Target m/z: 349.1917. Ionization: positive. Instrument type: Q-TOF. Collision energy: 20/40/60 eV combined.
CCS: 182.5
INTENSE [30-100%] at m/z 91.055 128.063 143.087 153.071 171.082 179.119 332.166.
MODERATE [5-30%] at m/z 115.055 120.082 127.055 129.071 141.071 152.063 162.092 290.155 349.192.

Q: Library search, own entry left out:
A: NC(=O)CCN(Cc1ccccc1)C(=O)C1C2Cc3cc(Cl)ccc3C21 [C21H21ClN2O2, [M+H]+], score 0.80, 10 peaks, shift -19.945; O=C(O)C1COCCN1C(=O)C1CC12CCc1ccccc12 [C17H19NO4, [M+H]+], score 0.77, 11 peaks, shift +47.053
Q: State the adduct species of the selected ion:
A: [M+H]+
Q: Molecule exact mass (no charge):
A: 348.1838
Q: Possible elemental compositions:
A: C16H29ClF4O (+0.3 ppm), C16H30Cl2N4 (-0.9 ppm), C22H24N2O2 (+1.9 ppm), C17H25ClN6 (+4.3 ppm), C17H30FO4P (-6.2 ppm); 41 CHNOPSFCl formulas within 10 ppm
Q: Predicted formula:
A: C22H24N2O2
Q: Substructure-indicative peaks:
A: 91.055 = benzyl/tropylium
Q: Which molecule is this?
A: 3-(N-benzyl-1-{2',3'-dihydrospiro[cyclopropane-1,1'-inden]-3-yl}formamido)propanamide
Q: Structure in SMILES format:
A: NC(=O)CCN(Cc1ccccc1)C(=O)C1CC12CCc1ccccc12
